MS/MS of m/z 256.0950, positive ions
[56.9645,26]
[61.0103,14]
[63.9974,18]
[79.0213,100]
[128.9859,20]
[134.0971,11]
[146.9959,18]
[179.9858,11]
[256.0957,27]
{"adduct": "[M+Na]+", "formula": "C13H15NO3", "fragments": "134.0971 C9H12N+", "groups": "carboxylic acid, lactam, benzene ring", "smiles": "O=C1CC(C(=O)O)CN1c1ccccc1CC", "name": "1-(2-ethylphenyl)-5-oxopyrrolidine-3-carboxylic acid", "instrument": "Orbitrap ID-X", "collision_energy": "NCE 20/30/60 merged"}
